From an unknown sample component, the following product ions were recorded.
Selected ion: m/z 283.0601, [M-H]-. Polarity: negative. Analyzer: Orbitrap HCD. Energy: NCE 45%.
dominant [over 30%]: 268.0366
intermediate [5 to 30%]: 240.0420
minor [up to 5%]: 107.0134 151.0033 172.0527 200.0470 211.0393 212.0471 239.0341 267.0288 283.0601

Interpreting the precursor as [M-H]- gives M = 283.0601 + 1.0073, i.e. 284.0674 Da.
Exam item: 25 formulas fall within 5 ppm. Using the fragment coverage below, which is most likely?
C14H14F2O2S -3.1 ppm, 100%
C8H13F5O5 -3.3 ppm, 94%
C16H12O5 -3.9 ppm, 100%
C7H14FN4O5P -4.3 ppm, 98%
Fragment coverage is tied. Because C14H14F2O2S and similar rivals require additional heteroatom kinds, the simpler C16H12O5 is chosen (-3.9 ppm; RDBE 11).
Breaking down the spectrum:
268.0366 C15H8O5-, loss of a methyl radical (CH3)
240.0420 C14H8O4-, loss of C2H3O
239.0341 C14H7O4-, loss of C2H4O
Possible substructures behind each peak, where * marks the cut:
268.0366 *Oc1ccc(-c2cc(=O)c3c(O)cc(O)cc3o2)cc1
Origin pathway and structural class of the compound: Shikimates and Phenylpropanoids; Flavonoids; Flavones
Where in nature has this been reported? Ginkgo biloba, Carthamus tinctorius and 107 more
Output: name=acacetin; formula=C16H12O5; smiles=COc1ccc(-c2cc(=O)c3c(O)cc(O)cc3o2)cc1
